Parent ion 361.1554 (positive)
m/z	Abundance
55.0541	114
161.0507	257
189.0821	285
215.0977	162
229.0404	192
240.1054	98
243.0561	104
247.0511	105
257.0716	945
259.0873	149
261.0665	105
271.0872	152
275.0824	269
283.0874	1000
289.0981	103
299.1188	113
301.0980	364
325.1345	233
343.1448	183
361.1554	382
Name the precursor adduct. [M+H]+. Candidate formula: C19H21FN2O4. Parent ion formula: C19H22FN2O4+. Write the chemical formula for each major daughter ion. 325.1345 C19H18FN2O2+, 301.0980 C16H14FN2O3+, 283.0874 C16H12FN2O2+, 275.0824 C14H12FN2O3+, 257.0716 C14H10FN2O2+. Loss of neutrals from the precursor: H4O2 (two waters) to 325.1345. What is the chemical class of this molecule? Organoheterocyclic compounds > Quinolines and derivatives > Quinoline carboxylic acids. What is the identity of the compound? nadifloxacin. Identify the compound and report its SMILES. O=C(O)c1cn2c3c(c(N4CCC(O)CC4)c(F)cc3c1=O)CCC2C. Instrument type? Orbitrap ID-X. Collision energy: NCE 60.
